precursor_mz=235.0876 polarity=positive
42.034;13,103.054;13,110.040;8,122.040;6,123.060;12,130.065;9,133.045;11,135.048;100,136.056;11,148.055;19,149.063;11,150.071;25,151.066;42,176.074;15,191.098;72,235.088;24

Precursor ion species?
[M+H]+
Molecular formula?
C12H11FN2O2
Proposed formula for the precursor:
C12H12FN2O2+
MS2 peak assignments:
191.098 C11H12FN2+, 176.074 C10H9FN2+
Determine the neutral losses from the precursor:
CO2 (carbon dioxide) to 191.098
Output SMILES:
Cc1nn(-c2ccc(F)cc2)c(C)c1C(=O)O
MS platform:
Orbitrap ID-X
Which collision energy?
NCE 45
